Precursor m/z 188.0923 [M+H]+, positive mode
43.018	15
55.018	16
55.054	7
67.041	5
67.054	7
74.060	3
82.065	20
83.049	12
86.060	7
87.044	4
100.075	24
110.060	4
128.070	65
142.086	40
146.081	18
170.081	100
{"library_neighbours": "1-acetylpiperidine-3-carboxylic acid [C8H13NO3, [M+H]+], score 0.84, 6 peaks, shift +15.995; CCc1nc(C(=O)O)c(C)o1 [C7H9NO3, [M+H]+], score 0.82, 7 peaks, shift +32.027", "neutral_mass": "187.0845", "candidate_formulas": "C8H13NO4 (+3.0 ppm), C9H9N5 (-4.1 ppm)", "formula": "C8H13NO4", "class": "Organic acids and derivatives > Keto acids and derivatives > Medium-chain keto acids and derivatives", "smiles": "CC(=O)NC(C)C(=O)CCC(=O)O", "name": "Alaremycin 2", "instrument": "Orbitrap ID-X", "collision_energy": "merged NCE 15/20/60"}
